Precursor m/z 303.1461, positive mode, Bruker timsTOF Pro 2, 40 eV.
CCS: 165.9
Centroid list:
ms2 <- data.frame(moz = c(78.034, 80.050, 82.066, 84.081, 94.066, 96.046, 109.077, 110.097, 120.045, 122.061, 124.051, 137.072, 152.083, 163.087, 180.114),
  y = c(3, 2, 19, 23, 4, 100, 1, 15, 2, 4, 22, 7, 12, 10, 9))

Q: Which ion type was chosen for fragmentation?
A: [M+H]+
Q: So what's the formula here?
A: C15H18N4O3
Q: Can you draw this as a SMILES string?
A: CC(Oc1cccnc1)C(=O)N1CCCCC1c1ncon1
